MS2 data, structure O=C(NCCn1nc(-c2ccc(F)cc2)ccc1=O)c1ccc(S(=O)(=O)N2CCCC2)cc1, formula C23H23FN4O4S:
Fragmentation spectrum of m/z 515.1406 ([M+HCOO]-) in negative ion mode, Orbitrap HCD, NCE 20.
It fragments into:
major, 30-100%: 189.046	469.134. moderate, 5-30%: 44.998	253.064.
